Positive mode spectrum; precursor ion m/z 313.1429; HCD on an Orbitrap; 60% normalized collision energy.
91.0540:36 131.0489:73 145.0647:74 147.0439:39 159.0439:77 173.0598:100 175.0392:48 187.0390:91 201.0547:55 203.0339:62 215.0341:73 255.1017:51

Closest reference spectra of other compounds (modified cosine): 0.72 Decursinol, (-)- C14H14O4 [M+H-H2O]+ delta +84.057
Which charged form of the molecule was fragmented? [M+H]+
So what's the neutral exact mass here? 312.1362
Which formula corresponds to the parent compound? C19H20O4
Assign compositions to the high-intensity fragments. 255.1017 C16H15O3+, 215.0341 C12H7O4+, 203.0339 C11H7O4+, 201.0547 C12H9O3+, 187.0390 C11H7O3+, 175.0392 C10H7O3+, 173.0598 C11H9O2+, 159.0439 C10H7O2+
Do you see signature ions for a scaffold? 91.0540 = benzyl/tropylium
Class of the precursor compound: Coumarins and derivatives / Pyranocoumarins
SMILES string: C=CC(C)(C)c1c2c(c(O)c3ccc(=O)oc13)C=CC(C)(C)O2
Identify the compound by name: nor-Dentatin
Family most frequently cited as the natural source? Rutaceae
